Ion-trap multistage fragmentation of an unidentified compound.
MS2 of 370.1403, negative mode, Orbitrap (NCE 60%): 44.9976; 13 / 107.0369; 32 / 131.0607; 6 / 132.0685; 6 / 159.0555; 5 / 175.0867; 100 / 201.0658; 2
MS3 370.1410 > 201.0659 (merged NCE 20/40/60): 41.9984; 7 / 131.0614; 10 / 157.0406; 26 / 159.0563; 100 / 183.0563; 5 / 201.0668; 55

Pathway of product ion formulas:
C19H20N3O5- -(C8H11NO3)-> C11H9N2O2-
1. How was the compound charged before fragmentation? [M+HCOO]-
2. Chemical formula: C18H19N3O3
3. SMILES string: COc1ccc(NC(=O)Nc2ccc3c(c2)CCN3C(C)=O)cc1
4. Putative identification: 1-(1-acetylindolin-5-yl)-3-(4-methoxyphenyl)urea
